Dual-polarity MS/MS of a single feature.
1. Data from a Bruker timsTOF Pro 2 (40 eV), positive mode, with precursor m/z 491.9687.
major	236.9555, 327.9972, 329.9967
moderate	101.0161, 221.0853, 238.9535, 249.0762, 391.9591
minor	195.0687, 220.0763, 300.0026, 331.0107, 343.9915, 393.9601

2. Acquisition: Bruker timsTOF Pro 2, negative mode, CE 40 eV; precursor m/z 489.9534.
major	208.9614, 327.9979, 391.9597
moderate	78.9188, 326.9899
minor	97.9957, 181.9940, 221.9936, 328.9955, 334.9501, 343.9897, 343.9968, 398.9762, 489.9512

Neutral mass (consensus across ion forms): 490.9614 from 491.9687 as [M+H]+, 490.9607 from 489.9534 as [M-H]-
{"formula": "C19H14BrN3O4S2", "fragments": "from the [M-H]- precursor, 391.9597 C16H11BrNO4S-; 327.9979 C16H11BrNO2-; 208.9614 C9H6BrO-; 78.9188 Br-", "smiles": "Cc1c(C(=O)Nc2ccc(S(=O)(=O)Nc3nccs3)cc2)oc2ccc(Br)cc12"}
